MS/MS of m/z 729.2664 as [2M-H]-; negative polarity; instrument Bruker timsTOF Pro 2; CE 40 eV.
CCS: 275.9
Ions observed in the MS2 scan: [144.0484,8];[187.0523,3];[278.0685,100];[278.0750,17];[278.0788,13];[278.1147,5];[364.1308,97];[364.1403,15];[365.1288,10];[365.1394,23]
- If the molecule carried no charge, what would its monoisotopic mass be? 365.1376
- Molecular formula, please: C20H19N3O4
- Structure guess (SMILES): CN(C)C(=O)COc1ccc(NC(=O)c2cc3ccccc3c(=O)[nH]2)cc1
- Name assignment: N-{4-[(dimethylcarbamoyl)methoxy]phenyl}-1-oxo-1,2-dihydroisoquinoline-3-carboxamide
